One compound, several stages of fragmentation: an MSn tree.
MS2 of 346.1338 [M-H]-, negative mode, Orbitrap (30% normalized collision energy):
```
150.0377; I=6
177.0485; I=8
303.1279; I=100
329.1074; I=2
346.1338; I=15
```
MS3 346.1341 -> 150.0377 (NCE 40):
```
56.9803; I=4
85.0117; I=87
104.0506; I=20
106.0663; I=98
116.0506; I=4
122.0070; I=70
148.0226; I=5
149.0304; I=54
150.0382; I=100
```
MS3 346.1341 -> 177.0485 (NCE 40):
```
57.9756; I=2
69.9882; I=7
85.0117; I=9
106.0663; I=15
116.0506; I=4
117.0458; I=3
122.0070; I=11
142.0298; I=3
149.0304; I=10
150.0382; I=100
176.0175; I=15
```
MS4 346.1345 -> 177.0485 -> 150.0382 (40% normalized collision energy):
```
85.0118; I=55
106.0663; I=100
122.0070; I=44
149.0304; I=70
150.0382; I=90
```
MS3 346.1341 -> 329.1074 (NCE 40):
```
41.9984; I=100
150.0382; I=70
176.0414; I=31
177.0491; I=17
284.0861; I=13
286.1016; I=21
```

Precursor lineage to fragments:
C16H20N5O2S- -(C8H12N4O2)-> C8H8NS-
C16H20N5O2S- -(C7H11N3O2)-> C9H9N2S- -(CHN)-> C8H8NS-
C16H20N5O2S- -(H3N)-> C16H17N4O2S-
1. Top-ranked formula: C16H21N5O2S
2. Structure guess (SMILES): N#Cc1c(NC(=O)CN2CCC(NC(N)=O)C2)sc2c1CCCC2
